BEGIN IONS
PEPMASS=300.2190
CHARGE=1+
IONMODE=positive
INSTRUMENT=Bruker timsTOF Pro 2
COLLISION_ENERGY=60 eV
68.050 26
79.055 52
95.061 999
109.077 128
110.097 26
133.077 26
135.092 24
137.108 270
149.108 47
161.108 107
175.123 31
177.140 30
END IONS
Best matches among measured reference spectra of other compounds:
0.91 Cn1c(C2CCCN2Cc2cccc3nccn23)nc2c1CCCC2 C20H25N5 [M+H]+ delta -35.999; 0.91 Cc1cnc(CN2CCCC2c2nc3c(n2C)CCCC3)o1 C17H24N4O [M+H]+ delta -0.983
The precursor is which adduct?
[M+H]+
Formulas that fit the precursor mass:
C14H26FN5O (-1.4 ppm), C17H25N5 (+2.4 ppm), C11H27F2N5O2 (-5.2 ppm), C16H29NO4 (+6.9 ppm), C14H29N5S (-8.8 ppm); 6 CHNOPSFCl formulas within 10 ppm
Which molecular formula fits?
C17H25N5
The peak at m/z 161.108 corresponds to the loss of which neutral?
C7H13N3
Structural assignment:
Cn1nccc1CN1CCCC1c1nc2c(n1C)CCCC2
